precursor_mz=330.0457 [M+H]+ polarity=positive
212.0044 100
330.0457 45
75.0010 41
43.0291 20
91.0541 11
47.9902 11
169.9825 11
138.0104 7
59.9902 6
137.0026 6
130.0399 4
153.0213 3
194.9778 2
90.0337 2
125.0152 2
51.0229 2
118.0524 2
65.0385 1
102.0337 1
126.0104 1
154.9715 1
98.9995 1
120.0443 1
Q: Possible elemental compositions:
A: C12H2F3N9 (-0.3 ppm), C7H13F5N3O2PS (-0.6 ppm), C6H16Cl2F2N5O2P (-0.8 ppm), C16H12ClN3OS (-1.6 ppm), C13H15NO5S2 (-2.3 ppm); 44 CHNOPSFCl formulas within 5 ppm
Q: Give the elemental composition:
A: C16H12ClN3OS
Q: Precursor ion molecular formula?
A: C16H13ClN3OS+
Q: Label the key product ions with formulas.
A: 212.0044 C8H7ClN3S+; 91.0541 C7H7+
Q: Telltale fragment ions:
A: 91.0541 = benzyl/tropylium
Q: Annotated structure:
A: O=C(Cc1ccccc1)Nc1nnc(-c2ccccc2Cl)s1
Q: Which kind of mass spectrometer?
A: Orbitrap ID-X, MSn scans merged into one pseudo-MS2
Q: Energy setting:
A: NCE 20/30/40/60 merged
